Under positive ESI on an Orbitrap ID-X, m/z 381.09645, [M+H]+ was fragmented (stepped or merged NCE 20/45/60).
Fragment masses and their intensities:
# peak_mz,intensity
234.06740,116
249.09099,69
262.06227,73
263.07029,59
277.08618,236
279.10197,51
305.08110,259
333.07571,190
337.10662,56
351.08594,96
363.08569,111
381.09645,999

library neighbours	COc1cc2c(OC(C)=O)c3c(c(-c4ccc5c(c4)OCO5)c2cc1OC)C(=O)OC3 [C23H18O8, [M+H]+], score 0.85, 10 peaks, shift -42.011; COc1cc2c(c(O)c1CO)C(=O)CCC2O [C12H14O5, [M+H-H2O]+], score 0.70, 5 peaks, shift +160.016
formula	C21H16O7
np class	Shikimates and Phenylpropanoids / Lignans / Arylnaphthalene and aryltetralin lignans
groups	lactone, phenol, methoxy, benzene ring
smiles	COc1cc2c(O)c3c(c(-c4ccc5c(c4)OCO5)c2cc1OC)C(=O)OC3
name	Diphyllin
reported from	Cleistanthus collinus, Justicia procumbens, Taiwania cryptomerioides, Haplophyllum vulcanicum and others
